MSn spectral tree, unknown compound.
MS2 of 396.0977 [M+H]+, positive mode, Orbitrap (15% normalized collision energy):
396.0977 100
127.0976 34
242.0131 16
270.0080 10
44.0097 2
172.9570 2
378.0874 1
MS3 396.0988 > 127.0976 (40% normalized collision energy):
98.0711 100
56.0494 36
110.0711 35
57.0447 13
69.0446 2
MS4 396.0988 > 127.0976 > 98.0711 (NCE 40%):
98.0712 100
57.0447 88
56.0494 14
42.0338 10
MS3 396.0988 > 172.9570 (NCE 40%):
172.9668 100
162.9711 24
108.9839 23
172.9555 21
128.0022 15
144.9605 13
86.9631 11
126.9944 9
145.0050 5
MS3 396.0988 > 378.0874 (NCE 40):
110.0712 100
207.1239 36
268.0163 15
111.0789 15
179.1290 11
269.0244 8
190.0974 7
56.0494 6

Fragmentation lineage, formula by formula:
C17H20Cl2N5O2+ -(C12H9Cl2NO2)-> C5H11N4+ -(CH3N)-> C4H8N3+
C17H20Cl2N5O2+ -(H2O)-> C17H18Cl2N5O+
{"formula": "C17H19Cl2N5O2", "smiles": "Cc1nnc(CNC(=O)C2CCCN2C(=O)c2cc(Cl)ccc2Cl)n1C", "name": "1-(2,5-dichlorobenzoyl)-N-[(4,5-dimethyl-4H-1,2,4-triazol-3-yl)methyl]pyrrolidine-2-carboxamide"}
